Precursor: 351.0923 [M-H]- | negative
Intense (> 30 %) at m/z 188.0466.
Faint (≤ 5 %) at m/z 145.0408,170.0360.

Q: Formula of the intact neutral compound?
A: C18H16N4O2S
Q: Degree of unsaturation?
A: 13
Q: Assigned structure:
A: Cc1ccc(-c2nnc(NC(=O)c3ccc(C(N)=O)cc3)s2)c(C)c1
Q: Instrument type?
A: Bruker timsTOF Pro 2
Q: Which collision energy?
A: 40 eV
Q: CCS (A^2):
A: 203.7
